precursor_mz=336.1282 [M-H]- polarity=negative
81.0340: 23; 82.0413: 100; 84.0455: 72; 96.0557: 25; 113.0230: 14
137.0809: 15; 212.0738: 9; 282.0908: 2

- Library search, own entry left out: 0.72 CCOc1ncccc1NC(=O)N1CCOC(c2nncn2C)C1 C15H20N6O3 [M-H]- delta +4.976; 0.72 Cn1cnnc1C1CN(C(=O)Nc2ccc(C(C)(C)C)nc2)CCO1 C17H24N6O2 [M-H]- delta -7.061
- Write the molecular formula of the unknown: C15H17F2N5O2
- Annotate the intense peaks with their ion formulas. 96.0557 C4H6N3-, 84.0455 C4H6NO-, 82.0413 C3H4N3-
- Substructures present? urea; benzene ring; morpholine; aryl fluoride
- Can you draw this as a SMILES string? C1(c2nncn2C)CN(C(=O)NCc2ccc(F)c(F)c2)CCO1
- What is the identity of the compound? N-[(3,4-difluorophenyl)methyl]-2-(4-methyl-4H-1,2,4-triazol-3-yl)morpholine-4-carboxamide
- Instrument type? Bruker timsTOF Pro 2
- Which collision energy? 40 eV
- CCS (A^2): 177.8
